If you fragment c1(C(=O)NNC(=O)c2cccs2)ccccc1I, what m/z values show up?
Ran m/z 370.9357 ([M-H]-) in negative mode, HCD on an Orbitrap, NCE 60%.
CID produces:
41.9980 : 134; 44.9976 : 55; 126.9042 : 999; 160.0216 : 547
